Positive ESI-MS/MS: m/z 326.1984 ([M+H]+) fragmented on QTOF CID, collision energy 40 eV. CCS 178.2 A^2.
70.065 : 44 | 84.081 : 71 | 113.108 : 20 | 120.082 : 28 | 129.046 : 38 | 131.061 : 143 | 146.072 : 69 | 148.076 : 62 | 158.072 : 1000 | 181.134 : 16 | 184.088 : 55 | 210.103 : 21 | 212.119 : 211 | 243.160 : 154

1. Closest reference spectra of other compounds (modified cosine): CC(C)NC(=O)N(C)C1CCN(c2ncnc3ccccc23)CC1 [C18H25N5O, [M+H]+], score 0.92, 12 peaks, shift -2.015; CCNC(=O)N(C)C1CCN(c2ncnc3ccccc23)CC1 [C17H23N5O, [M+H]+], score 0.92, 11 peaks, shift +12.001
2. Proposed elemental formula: C18H23N5O
3. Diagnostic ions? 84.081 = tetrahydropyridinium (piperidine type)
4. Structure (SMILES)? C=CCNC(=O)N(C)C1CCN(c2ncnc3ccccc23)CC1
